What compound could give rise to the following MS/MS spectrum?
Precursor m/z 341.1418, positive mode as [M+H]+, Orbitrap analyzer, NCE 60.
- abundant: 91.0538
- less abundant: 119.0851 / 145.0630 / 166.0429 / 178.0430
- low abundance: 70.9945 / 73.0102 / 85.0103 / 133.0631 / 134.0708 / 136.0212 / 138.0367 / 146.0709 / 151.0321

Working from [M+H]+: M = 341.1418 - 1.0073 = 340.1345 Da.
Taking C18H20N4OS from the 32 candidates at 5 ppm (-3.7 ppm error, RDBE 11).
Key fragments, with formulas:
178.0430 C8H8N3S+, loss of C10H13NO
166.0429 C7H8N3S+, loss of C11H13NO
119.0851 C9H11+, loss of C9H10N4OS
91.0538 C7H7+, loss of C11H14N4OS; benzyl/tropylium
Substructure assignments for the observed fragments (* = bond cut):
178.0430 *CCc1csc(-n2cccn2)n1
166.0429 *Cc1csc(-n2cccn2)n1
119.0851 *C(CC)c1ccccc1
91.0538 *C(*)c1ccccc1
Output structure CCC(C(=O)NCCc1csc(-n2cccn2)n1)c1ccccc1, formula C18H20N4OS.
